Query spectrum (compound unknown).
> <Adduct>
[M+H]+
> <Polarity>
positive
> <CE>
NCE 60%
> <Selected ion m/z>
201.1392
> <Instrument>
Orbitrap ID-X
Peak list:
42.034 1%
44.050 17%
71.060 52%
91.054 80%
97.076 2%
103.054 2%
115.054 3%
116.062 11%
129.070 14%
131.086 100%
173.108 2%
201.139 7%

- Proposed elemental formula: C13H16N2
- Write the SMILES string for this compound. c1ccc2c(c1)CCCC2C1=NCCN1
- Identify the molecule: Lopac-T-4264
